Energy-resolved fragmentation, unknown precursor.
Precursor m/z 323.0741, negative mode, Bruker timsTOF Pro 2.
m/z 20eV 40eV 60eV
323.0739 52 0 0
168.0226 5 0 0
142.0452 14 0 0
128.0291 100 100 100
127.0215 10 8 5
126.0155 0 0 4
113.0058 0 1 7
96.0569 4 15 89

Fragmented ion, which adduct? [M-H]-. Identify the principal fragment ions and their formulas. 142.0452 C5H8N3S-, 128.0291 C4H6N3S-, 96.0569 C4H6N3-. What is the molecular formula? C14H17ClN4OS. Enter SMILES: Cc1cc(C)c(NC(=O)CSc2nnc(C)n2C)c(Cl)c1. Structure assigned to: N-(2-chloro-4,6-dimethylphenyl)-2-[(4,5-dimethyl-4H-1,2,4-triazol-3-yl)sulfanyl]acetamide.
